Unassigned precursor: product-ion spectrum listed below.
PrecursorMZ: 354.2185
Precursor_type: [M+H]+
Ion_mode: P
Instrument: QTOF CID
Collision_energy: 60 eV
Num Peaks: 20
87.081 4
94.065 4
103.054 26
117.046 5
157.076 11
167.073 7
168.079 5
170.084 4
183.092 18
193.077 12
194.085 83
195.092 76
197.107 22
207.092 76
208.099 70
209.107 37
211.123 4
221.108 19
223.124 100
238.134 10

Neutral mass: 353.2103. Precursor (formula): C21H28N3O2+. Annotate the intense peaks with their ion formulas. 223.124 C15H15N2+; 207.092 C14H11N2+; 194.085 C13H10N2+. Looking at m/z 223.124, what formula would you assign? C15H15N2+. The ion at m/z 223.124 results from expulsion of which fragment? C6H13NO2. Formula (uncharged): C21H27N3O2. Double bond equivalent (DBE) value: 10. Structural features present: amide; methoxy; benzene ring; piperidine; pyrimidine. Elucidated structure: CCCC(OC)C(=O)N1CCC(c2nccc(-c3ccccc3)n2)CC1.
